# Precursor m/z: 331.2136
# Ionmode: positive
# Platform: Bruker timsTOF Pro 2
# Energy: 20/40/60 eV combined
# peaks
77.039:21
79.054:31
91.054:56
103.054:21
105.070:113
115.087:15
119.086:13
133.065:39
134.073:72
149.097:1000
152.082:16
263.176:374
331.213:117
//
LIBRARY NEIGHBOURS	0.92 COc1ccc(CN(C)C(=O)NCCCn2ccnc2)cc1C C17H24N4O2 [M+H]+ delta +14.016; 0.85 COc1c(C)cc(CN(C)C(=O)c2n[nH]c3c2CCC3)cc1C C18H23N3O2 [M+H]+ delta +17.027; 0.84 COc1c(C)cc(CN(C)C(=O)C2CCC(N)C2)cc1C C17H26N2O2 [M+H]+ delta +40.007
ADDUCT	[M+H]+
FORMULA	C18H26N4O2
FRAGMENTS	263.176 C15H23N2O2+; 149.097 C10H13O+; 134.073 C7H8N3+; 133.065 C9H9O+; 105.070 C8H9+; 91.054 C7H7+
DIAGNOSTIC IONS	91.054 = benzyl/tropylium; 77.039 = phenyl
SMILES	O(C)c1c(C)cc(CN(C)C(=O)NCCCn2ccnc2)cc1C
